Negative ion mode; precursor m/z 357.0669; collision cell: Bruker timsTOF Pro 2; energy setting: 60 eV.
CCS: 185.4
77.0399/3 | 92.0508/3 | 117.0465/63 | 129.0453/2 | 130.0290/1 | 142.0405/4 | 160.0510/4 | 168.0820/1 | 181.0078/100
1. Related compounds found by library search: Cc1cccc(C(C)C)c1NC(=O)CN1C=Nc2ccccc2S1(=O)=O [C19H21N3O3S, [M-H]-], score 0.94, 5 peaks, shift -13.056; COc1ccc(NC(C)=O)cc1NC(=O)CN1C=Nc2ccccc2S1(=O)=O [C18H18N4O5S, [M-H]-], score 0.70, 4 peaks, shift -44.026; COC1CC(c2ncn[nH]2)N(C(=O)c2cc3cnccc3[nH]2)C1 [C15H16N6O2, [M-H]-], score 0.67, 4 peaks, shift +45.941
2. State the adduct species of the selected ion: [M-H]-
3. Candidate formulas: C11H17F2N2O7P (+0.1 ppm), C10H19ClF4N2O3S (+0.2 ppm), C16H14N4O4S (+1.7 ppm), C13H15ClF4N2O3 (+9.6 ppm); 131 CHNOPSFCl formulas within 10 ppm
4. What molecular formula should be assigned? C16H14N4O4S
5. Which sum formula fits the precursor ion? C16H13N4O4S-
6. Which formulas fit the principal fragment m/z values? 181.0078 C7H5N2O2S-, 160.0510 C8H6N3O-, 142.0405 C8H4N3-, 117.0465 C7H5N2-
7. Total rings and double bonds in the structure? 12
8. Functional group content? amide, sulfonamide, benzene ring
9. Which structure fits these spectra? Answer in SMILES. NC(=O)c1ccc(NC(=O)CN2C=Nc3ccccc3S2(=O)=O)cc1
